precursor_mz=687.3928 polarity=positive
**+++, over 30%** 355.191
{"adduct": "[2M+Na]+", "formula": "C18H25FN4O", "instrument": "Bruker timsTOF Pro 2", "collision_energy": "40 eV", "ccs": "259.0"}
